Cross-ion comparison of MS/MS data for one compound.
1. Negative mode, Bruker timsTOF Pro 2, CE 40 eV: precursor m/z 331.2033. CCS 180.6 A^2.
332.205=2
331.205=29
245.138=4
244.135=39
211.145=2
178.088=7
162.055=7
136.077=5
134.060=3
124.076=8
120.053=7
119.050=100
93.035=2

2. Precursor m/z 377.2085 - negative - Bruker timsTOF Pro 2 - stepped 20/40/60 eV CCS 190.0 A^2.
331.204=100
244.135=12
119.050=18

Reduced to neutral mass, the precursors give 332.2106 from 331.2033 as [M-H]-; 332.2103 from 377.2085 as [M+HCOO]-.
Question: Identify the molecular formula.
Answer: C19H28N2O3
Question: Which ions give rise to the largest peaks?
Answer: from the [M+HCOO]- precursor, 331.204 C19H27N2O3-, 244.135 C15H18NO2-, 119.050 C8H7O-
Question: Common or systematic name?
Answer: N-[(1R)-1-(3-hydroxyphenyl)ethyl]-2-[1-(morpholin-4-yl)cyclopentyl]acetamide
Question: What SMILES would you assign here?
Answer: CC(NC(=O)CC1(N2CCOCC2)CCCC1)c1cccc(O)c1
